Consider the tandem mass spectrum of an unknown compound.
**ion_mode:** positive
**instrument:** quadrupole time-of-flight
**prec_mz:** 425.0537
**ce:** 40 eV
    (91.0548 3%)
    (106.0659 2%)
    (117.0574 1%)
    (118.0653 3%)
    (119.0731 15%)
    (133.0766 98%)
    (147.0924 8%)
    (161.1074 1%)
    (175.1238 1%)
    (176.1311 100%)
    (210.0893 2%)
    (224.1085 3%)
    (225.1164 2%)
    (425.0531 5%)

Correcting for [M+H]+, the parent compound comes out at 425.0537 - 1.0073 = 424.0464 Da.
Elemental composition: C18H21BrN2O3S, +1.9 ppm, RDBE 9.
Annotated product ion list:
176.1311 C11H16N2+, loss of C7H6BrO3S
147.0924 C9H11N2+, loss of C9H11BrO3S
133.0766 C8H9N2+, loss of C10H13BrO3S
119.0731 C8H9N+, loss of C10H13BrNO3S
118.0653 C8H8N+, loss of C10H14BrNO3S
Everything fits CCCN1Cc2cccc(NS(=O)(=O)c3cc(Br)cc(OC)c3)c2C1, a C18H21BrN2O3S molecule.
